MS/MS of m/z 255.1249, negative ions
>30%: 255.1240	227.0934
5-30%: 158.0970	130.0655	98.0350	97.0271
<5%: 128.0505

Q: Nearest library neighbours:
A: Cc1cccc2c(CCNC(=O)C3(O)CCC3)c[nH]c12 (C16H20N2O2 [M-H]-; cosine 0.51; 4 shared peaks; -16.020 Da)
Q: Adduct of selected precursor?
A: [M-H]-
Q: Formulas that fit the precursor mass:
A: C10H21FO6 (-0.2 ppm), C14H16N4O (-0.9 ppm), C6H18ClFN8 (-2.0 ppm), C12H21N2O2P (-7.4 ppm), C7H21N4O4P (+8.3 ppm); 15 CHNOPSFCl formulas within 10 ppm
Q: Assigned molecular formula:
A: C14H16N4O
Q: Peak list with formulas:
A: 227.0934 C12H11N4O-; 158.0970 C11H12N-; 130.0655 C9H8N-; 98.0350 C3H4N3O-; 97.0271 C3H3N3O-
Q: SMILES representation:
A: O=c1nc(CN2CC3(CCC3)c3ccccc32)[nH][nH]1
Q: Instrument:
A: Bruker timsTOF Pro 2
Q: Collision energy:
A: stepped 20/40/60 eV
Q: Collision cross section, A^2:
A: 187.1
